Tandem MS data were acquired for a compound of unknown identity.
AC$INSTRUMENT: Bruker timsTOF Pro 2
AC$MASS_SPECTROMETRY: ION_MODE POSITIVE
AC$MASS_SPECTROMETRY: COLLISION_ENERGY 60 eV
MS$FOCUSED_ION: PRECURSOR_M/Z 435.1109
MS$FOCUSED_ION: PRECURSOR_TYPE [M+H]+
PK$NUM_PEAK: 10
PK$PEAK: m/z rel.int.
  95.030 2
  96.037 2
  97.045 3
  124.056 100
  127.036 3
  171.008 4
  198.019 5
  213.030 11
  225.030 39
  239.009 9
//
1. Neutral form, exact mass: 434.1024
2. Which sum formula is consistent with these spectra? C20H17F3N4O2S
3. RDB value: 13
4. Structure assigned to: N-[4-(2,5-difluorophenyl)-1,3-thiazol-2-yl]-2-({[(3-fluorophenyl)carbamoyl]methyl}(methyl)amino)acetamide
5. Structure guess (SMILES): CN(CC(=O)Nc1cccc(F)c1)CC(=O)Nc1nc(-c2cc(F)ccc2F)cs1
